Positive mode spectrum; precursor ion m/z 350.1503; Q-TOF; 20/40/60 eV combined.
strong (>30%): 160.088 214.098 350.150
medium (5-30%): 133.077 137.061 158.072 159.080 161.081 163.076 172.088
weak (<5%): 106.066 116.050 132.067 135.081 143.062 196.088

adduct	[M+H]+
neutral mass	349.1426
precursor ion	C20H20N3O3+
fragments	214.098 C12H12N3O+, 160.088 C9H10N3+, 137.061 C8H9O2+
formula	C20H19N3O3
rdbe	13
groups	amide, methoxy, benzene ring, imidazole
smiles	COc1ccc2c(c1)OCC(C(=O)Nc1ccc(-c3c[nH]cn3)cc1)C2
